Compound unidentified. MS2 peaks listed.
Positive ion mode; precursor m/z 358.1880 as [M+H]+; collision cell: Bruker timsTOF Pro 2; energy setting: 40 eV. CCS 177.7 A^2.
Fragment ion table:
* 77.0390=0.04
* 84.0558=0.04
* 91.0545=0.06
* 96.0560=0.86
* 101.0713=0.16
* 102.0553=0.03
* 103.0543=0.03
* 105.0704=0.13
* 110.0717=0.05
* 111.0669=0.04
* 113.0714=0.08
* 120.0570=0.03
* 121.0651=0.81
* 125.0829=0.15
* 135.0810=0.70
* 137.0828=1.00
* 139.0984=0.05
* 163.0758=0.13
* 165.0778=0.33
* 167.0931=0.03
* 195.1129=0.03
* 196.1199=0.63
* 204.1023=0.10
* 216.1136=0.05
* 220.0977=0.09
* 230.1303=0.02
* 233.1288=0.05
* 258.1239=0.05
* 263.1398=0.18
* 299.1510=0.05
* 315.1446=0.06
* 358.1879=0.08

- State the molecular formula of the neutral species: C18H23N5O3
- What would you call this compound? 7-[3-(3-methoxyphenyl)propanoyl]-N,3-dimethyl-5H,6H,7H,8H-[1,2,4]triazolo[4,3-a]pyrazine-6-carboxamide
- Structure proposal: CNC(=O)C1Cn2c(C)nnc2CN1C(=O)CCc1cccc(OC)c1
